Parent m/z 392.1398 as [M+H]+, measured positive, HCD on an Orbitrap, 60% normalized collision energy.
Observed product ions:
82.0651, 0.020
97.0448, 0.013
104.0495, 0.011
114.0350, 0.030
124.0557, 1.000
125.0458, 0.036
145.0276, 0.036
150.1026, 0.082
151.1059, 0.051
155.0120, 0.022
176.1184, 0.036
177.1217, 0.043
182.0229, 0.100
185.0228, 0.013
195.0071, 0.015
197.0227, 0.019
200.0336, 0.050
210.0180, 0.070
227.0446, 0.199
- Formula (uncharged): C17H19ClFN7O
- Assigned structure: CC(C)Oc1cc(Nc2nc(NC(C)c3ccc(F)cn3)ncc2Cl)[nH]n1
- What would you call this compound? AZ-23
